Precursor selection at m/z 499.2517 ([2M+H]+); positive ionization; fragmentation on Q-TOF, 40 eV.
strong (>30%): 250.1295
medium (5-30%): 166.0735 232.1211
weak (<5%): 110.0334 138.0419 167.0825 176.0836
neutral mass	249.1226
formula	C11H15N5O2
fragments	250.1295 C11H16N5O2+, 232.1211 C11H14N5O+, 166.0735 C6H8N5O+
smiles	CCn1nnc2c(=O)n(CC3(O)CCC3)cnc21
name	3-ethyl-6-[(1-hydroxycyclobutyl)methyl]-3H,6H,7H-[1,2,3]triazolo[4,5-d]pyrimidin-7-one
